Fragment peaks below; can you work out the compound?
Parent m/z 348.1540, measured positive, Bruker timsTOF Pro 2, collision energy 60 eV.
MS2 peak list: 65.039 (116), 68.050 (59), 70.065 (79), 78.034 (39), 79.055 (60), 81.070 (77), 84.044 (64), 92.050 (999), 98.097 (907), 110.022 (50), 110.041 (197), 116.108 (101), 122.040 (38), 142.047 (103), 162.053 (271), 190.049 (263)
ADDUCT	[M+H]+
FORMULA	C15H20F3N3O3
NAME	2,6-dimethyl-N-{[2-(2,2,2-trifluoroethoxy)pyridin-3-yl]methyl}morpholine-4-carboxamide
SMILES	CC1CN(C(=O)NCc2cccnc2OCC(F)(F)F)CC(C)O1
